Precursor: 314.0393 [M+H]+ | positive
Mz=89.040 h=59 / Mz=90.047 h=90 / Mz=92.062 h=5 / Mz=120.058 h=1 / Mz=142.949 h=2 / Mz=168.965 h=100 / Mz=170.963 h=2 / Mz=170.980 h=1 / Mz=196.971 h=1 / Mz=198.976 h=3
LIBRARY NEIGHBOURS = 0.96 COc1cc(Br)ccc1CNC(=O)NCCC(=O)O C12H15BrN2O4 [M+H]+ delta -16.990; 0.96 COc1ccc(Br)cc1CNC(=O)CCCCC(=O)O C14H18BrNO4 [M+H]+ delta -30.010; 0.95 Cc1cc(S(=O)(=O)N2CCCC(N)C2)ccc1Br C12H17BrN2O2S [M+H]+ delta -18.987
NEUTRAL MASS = 313.0314
FORMULA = C13H16BrNO3
GROUPS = carboxylic acid; methoxy; tertiary amine; benzene ring; pyrrolidine; aryl bromide
SMILES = COc1ccc(Br)cc1CN1CCCC1C(=O)O
INSTRUMENT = Bruker timsTOF Pro 2
COLLISION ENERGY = 60 eV
CCS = 160.1
